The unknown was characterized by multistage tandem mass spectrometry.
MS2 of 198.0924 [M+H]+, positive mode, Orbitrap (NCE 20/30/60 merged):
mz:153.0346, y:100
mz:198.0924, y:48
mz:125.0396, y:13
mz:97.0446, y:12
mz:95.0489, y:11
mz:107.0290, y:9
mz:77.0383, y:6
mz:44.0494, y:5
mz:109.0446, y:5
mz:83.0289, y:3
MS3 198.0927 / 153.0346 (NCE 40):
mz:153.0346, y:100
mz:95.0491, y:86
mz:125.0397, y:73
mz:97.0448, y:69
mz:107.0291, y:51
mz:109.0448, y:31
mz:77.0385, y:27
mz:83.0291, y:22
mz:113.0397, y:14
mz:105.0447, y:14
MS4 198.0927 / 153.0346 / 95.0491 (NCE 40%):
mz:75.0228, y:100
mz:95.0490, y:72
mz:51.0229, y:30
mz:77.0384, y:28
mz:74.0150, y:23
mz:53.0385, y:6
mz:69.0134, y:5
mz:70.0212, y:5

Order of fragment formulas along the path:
C10H13FNO2+, minus C2H7N gives C8H6FO2+
Molecular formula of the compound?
C10H12FNO2
What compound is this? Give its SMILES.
c1(CN(C)C)cc(C(=O)O)ccc1F
